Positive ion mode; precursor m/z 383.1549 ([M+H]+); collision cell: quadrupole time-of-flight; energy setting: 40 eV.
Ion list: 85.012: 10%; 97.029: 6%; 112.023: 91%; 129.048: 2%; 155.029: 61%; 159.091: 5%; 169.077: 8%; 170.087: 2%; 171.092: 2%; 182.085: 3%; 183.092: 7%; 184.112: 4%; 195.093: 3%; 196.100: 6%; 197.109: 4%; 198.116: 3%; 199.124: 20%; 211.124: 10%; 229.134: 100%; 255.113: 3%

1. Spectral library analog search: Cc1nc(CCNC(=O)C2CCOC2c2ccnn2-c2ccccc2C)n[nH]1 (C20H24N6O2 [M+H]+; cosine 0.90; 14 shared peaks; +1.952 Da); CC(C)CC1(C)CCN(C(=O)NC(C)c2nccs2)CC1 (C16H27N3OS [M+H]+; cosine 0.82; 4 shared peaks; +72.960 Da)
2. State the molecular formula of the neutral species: C20H22N4O2S
3. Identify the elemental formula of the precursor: C20H23N4O2S+
4. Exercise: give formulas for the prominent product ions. 229.134 C14H17N2O+; 211.124 C14H15N2+; 199.124 C13H15N2+; 155.029 C6H7N2OS+; 112.023 C5H6NS+
5. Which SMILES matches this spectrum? Cc1ccccc1-n1nccc1C1OCCC1C(=O)NCCc1cscn1
6. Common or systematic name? (2S,3S)-2-[1-(2-methylphenyl)-1H-pyrazol-5-yl]-N-[2-(1,3-thiazol-4-yl)ethyl]oxolane-3-carboxamide
